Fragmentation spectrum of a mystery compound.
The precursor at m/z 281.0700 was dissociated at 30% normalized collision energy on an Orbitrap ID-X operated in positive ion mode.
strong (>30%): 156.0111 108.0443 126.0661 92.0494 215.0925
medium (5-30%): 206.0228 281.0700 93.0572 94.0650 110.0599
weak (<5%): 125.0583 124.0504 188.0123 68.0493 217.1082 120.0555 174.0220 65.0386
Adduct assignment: [M+H]+
Neutral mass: 280.0630
Precursor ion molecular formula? C11H13N4O3S+
Annotated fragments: 156.0111 C6H6NO2S+, 126.0661 C5H8N3O+, 92.0494 C6H6N+
m/z 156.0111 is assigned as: C6H6NO2S+
Loss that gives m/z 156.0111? C5H7N3O
Which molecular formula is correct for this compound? C11H12N4O3S
Total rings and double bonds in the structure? 8
Class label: Benzenoids > Benzene and substituted derivatives > Benzenesulfonamides
Anyone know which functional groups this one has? methoxy, aniline nitrogen, sulfonamide, benzene ring, pyrimidine
Compound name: sulfameter
What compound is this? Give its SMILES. COc1cnc(NS(=O)(=O)c2ccc(N)cc2)nc1
